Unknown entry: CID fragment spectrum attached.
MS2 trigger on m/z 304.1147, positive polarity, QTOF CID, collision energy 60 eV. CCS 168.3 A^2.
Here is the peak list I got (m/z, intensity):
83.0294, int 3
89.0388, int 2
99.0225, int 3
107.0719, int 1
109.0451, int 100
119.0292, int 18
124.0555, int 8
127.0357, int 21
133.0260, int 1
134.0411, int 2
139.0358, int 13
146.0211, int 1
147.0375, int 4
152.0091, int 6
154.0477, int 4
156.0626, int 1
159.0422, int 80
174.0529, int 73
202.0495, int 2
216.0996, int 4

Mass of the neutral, [M+H]+ basis: 304.1147 - 1.0073 = 303.1074 Da
Exam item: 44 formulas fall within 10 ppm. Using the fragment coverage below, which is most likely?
C14H16F3NO3 -2.7 ppm, 98%
C12H16ClF2N5 +3.9 ppm, 99%
C9H14FN7O4 -5.6 ppm, 97%
C10H12F3N7O +6.2 ppm, 97%
Both C14H16F3NO3 and C12H16ClF2N5 account for the product ions equally. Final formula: C14H16F3NO3 (-2.7 ppm, RDBE 6).
Fragment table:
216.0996 C11H13F3N+, loss of C3H4O3
174.0529 C8H7F3N+, loss of C6H10O3
159.0422 C8H6F3+, loss of C6H11NO3
139.0358 C8H5F2+, loss of C6H12FNO3
127.0357 C7H5F2+, loss of C7H12FNO3
119.0292 C8H4F+, loss of C6H13F2NO3
Substructure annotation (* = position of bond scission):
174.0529 *Nc1cc(C(F)(F)F)ccc1C
159.0422 *c1cc(C(F)(F)F)ccc1C
Result: 2,2-dimethyl-3-{[2-methyl-5-(trifluoromethyl)phenyl]carbamoyl}propanoic acid | C14H16F3NO3 | Cc1ccc(C(F)(F)F)cc1NC(=O)CC(C)(C)C(=O)O
